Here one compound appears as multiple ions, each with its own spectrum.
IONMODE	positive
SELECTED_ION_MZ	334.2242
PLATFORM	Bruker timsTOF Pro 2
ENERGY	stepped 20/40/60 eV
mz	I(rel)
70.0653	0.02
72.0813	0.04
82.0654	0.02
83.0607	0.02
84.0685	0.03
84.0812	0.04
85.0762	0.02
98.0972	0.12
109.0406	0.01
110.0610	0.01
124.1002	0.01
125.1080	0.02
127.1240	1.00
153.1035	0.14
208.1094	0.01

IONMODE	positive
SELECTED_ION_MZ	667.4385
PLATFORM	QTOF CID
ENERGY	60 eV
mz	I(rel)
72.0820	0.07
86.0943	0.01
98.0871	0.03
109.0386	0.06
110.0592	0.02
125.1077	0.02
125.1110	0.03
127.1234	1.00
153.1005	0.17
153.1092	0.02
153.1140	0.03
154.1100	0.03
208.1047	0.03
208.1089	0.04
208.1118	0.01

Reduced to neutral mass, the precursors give 333.2169 from 334.2242 as [M+H]+; 333.2156 from 667.4385 as [2M+H]+.
{"formula": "C17H27N5O2", "fragments": "from the [2M+H]+ precursor, 208.1089 C10H14N3O2+; 153.1005 C8H13N2O+; 127.1234 C7H15N2+; 109.0386 C5H5N2O+; 72.0820 C4H10N+", "smiles": "CC(C)C(NC(=O)N1CCN(C2CC2)CC1)c1nc(C2CC2)no1"}
